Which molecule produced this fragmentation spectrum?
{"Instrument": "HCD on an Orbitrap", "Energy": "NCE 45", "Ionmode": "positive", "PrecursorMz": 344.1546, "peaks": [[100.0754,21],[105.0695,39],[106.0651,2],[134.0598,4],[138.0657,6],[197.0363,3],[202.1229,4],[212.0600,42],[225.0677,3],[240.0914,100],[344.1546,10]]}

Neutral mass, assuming [M+H]+: 344.1546 - 1.0073 = 343.1473 Da.
Filtering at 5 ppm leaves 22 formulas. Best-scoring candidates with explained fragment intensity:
C14H22FN5O2S -1.5 ppm, 100%
C17H21N5OS +1.9 ppm, 100%
C16H23ClFN3O2 +3.0 ppm, 100%
C15H23FN3O3P +3.5 ppm, 100%
Equal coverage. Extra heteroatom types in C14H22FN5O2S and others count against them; C17H21N5OS stands (+1.9 ppm, RDBE 10).
With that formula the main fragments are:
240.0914 C9H14N5OS+, loss of C8H8
212.0600 C7H10N5OS+, loss of C10H12
105.0695 C8H9+, loss of C9H13N5OS
Pieces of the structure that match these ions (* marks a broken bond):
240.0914 *Sc1nnc(-c2cn(C)nc2OC)n1CC
212.0600 *Sc1nnc(-c2cn(C)nc2OC)n1*
105.0695 *CCc1ccccc1
Pretty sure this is n1c(OC)c(-c2nnc(SCCc3ccccc3)n2CC)cn1C - formula checks out as C17H21N5OS.
